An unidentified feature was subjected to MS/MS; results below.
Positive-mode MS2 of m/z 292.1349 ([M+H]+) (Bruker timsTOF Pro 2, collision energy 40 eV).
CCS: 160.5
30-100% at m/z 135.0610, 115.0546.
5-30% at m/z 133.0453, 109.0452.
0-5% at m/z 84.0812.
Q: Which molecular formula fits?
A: C16H18FNO3
Q: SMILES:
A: N1(C(=O)C2(c3ccccc3F)CC2)CCCC(C(=O)O)C1
